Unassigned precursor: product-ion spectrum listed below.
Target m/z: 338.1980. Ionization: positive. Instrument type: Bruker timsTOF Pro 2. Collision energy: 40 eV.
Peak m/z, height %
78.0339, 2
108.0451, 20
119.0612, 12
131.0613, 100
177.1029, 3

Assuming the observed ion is [M+H]+, M is 338.1980 - 1.0073 = 337.1907 Da.
Even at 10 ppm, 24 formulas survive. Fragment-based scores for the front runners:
C19H23N5O +1.4 ppm, 100%
C16H24FN5O2 -2.0 ppm, 100%
C17H28N3O2P -3.5 ppm, 100%
C18H28ClN3O -4.1 ppm, 100%
C16H27N5OS -8.6 ppm, 100%
Parsimony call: C19H23N5O (+1.4 ppm, RDBE 11) beats C16H24FN5O2, which covers the fragments equally but needs more heteroatom kinds.
Peak-by-peak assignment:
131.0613 C8H7N2+, loss of C11H17N3O
119.0612 C7H7N2+, loss of C12H17N3O
108.0451 C6H6NO+, loss of C13H18N4
Each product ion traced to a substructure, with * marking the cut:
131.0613 *Cc1cnc2ccccn12
119.0612 *c1cnc2ccccn12
108.0451 *C(=O)c1cccn1C
What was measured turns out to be Cn1cccc1C(=O)NC1CCN(Cc2cnc3ccccn23)CC1, i.e. C19H23N5O.
